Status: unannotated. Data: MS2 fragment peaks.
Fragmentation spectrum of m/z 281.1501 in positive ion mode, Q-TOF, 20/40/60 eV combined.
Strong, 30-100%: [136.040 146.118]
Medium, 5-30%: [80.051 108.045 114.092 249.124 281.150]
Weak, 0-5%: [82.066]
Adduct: [M+H]+
Neutral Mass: 280.1423
Precursor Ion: C14H21N2O4+
Neutral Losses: CH4O (methanol) to 249.124
Formula: C14H20N2O4
Groups: amide, methoxy, pyridine, pyrrolidine
Smiles: COCC1CC(OC)CN1C(=O)c1ccc(C)[nH]c1=O
